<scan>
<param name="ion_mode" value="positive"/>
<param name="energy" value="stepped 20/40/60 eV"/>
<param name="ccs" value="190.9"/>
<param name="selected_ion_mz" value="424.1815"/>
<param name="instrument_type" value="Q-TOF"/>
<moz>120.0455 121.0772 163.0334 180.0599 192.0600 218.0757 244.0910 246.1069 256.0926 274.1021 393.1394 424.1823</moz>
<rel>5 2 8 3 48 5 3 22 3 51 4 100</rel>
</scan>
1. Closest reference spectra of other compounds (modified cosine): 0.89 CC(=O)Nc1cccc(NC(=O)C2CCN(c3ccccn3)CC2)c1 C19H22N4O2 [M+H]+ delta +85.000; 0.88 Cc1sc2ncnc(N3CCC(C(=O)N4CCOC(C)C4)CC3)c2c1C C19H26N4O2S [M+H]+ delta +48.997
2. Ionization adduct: [M+H]+
3. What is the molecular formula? C22H25N5O2S
4. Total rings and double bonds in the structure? 13
5. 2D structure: CNC(=O)c1ccc(NC(=O)C2CCN(c3ncnc4sc(C)c(C)c34)CC2)cc1
